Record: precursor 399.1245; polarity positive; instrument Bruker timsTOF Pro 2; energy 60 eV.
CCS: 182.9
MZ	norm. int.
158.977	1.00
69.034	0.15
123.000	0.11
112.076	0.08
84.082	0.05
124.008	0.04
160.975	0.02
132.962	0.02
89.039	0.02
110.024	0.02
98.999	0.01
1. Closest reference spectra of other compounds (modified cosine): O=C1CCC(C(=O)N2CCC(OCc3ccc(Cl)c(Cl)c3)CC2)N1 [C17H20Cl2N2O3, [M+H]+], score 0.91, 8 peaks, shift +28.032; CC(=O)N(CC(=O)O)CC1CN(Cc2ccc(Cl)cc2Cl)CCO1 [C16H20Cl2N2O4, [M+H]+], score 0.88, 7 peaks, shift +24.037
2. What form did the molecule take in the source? [M+H]+
3. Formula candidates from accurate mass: C23H15FN4O2 (-1.7 ppm), C19H24Cl2N2O3 (+2.1 ppm), C23H18N4OS (-7.3 ppm), C10H16F6N6O4 (+8.8 ppm); 183 CHNOPSFCl formulas within 10 ppm
4. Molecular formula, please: C19H24Cl2N2O3
5. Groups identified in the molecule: amide; lactam; benzene ring; piperidine; aryl chloride
6. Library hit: (4S,6S)-6-{4-[(3,4-dichlorophenyl)methoxy]piperidine-1-carbonyl}-4-methylpiperidin-2-one
7. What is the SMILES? c1cc(Cl)c(Cl)cc1COC1CCN(C(=O)C2CC(C)CC(=O)N2)CC1
